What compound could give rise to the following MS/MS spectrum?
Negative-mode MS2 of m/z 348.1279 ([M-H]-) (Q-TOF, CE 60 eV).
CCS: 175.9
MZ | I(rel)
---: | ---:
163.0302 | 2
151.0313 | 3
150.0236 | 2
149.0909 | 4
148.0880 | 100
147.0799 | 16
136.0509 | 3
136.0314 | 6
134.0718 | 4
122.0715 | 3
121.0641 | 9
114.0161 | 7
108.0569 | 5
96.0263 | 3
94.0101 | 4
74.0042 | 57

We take [M-H]-, so the intact neutral weighs 348.1279 + 1.0073 = 349.1352 Da.
Mass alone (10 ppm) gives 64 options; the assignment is C16H17F2N5O2, error +0.4 ppm, RDBE 10.
Fragments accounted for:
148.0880 C8H10N3-, loss of C8H6F2N2O2
136.0509 C6H6N3O-, loss of C10H10F2N2O
134.0718 C7H8N3-, loss of C9H8F2N2O2
122.0715 C6H8N3-, loss of C10H8F2N2O2
114.0161 C5H2F2N-, loss of C11H14N4O2
108.0569 C5H6N3-, loss of C11H10F2N2O2
94.0101 C5HFN-, loss of C11H15FN4O2
Observed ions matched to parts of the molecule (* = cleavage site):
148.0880 *CCC(*)c1nc(C2CC2)n[nH]1
134.0718 *CC(*)c1nc(C2CC2)n[nH]1
122.0715 *C(*)c1nc(C2CC2)n[nH]1
114.0161 *c1ncc(F)cc1F
Result: N-{[(2R,5S)-5-(3-cyclopropyl-1H-1,2,4-triazol-5-yl)oxolan-2-yl]methyl}-3,5-difluoropyridine-2-carboxamide | C16H17F2N5O2 | O=C(NCC1CCC(c2nc(C3CC3)n[nH]2)O1)c1ncc(F)cc1F
